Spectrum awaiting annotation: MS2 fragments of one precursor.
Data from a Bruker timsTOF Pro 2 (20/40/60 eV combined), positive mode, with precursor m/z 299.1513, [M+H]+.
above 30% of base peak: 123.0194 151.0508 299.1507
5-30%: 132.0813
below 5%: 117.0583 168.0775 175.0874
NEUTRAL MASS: 298.1430
PRECURSOR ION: C16H19N4O2+
FRAGMENTS: 168.0775 C7H10N3O2+; 151.0508 C7H7N2O2+; 132.0813 C9H10N+; 123.0194 C5H3N2O2+; 117.0583 C8H7N+
FORMULA: C16H18N4O2
RDBE: 10
GROUPS: amide, pyridine, pyrazole
SMILES: O=C(NC1CCCc2cccnc21)c1cnn2c1OCCC2
